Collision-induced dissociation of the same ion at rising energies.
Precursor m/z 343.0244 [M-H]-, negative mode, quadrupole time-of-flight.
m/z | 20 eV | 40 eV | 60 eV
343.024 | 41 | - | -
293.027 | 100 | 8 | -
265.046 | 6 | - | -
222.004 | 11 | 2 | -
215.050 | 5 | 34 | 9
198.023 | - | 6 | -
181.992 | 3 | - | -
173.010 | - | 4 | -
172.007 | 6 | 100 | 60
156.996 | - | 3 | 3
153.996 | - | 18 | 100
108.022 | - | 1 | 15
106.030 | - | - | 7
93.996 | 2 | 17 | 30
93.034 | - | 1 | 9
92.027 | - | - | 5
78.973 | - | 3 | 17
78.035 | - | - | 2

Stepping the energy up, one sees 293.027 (C9H13N2O5S2-) lose its lead to 153.996 (C6H4NO2S-).
- Top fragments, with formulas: 293.027 C9H13N2O5S2-; 222.004 C7H6F2NO3S-; 215.050 C8H11N2O3S-; 172.007 C6H6NO3S-; 153.996 C6H4NO2S-; 93.996 CH4NO2S-; 78.973 HNO2S-
- Composition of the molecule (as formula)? C10H14F2N2O5S2
- Elucidated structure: CS(=O)(=O)NCCNS(=O)(=O)c1ccccc1OC(F)F
